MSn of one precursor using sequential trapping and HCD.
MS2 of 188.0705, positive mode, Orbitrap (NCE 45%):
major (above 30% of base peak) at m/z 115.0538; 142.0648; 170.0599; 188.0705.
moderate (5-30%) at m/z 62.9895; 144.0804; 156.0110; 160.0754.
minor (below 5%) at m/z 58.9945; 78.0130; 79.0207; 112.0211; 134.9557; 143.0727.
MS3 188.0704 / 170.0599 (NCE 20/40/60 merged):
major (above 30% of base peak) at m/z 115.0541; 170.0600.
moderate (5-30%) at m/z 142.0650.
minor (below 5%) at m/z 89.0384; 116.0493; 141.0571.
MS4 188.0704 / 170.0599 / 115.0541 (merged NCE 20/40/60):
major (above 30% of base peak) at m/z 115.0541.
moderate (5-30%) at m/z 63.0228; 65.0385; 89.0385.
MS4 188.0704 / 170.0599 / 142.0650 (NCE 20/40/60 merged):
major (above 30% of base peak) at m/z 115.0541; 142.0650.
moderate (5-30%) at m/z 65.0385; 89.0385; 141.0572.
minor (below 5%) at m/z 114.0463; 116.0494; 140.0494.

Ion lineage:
C11H10NO2+, minus H2O gives C11H8NO+, minus C2HNO gives C9H7+
C11H10NO2+, minus H2O gives C11H8NO+, minus CO gives C10H8N+
Question: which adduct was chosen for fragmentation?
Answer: [M+H]+
Question: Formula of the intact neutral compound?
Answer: C11H9NO2
Question: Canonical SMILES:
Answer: Cc1c(C(=O)O)cnc2ccccc12
Question: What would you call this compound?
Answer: 4-methylquinoline-3-carboxylic acid
